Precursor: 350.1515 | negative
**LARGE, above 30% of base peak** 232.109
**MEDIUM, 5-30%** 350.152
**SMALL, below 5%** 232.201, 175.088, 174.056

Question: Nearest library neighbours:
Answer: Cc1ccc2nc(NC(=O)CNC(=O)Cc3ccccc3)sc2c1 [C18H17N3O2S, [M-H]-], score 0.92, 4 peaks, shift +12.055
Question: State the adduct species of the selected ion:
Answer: [M-H]-
Question: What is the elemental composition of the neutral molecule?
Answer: C20H21N3O3
Question: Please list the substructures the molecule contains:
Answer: amide, benzene ring
Question: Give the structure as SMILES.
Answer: N(CC(=O)Nc1ccc(C(=O)NC2CC2)cc1)C(=O)Cc1ccccc1
Question: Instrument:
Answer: Bruker timsTOF Pro 2
Question: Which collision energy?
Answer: 20 eV
Question: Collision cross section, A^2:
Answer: 200.0
